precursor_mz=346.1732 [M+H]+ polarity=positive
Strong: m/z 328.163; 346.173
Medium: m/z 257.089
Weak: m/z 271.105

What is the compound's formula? C16H22F3N3O2
Proposed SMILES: CC1CN(C(=O)c2ccncc2C(F)(F)F)CCN1CC(C)(C)O
Instrument: Orbitrap ID-X
Collision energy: NCE 20%
